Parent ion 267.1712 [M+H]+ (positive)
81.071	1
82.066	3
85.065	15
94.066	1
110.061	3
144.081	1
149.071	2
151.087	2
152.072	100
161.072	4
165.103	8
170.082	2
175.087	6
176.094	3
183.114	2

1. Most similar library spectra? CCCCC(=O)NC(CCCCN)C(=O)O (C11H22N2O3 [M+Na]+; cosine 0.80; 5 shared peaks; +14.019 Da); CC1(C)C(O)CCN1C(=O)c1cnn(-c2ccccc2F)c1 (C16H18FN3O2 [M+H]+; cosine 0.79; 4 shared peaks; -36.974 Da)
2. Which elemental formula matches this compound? C14H22N2O3
3. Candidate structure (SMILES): COC1CC(N(C)C(=O)c2cc(C(C)(C)C)on2)C1
4. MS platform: Bruker timsTOF Pro 2
5. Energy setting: 40 eV
6. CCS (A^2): 165.9
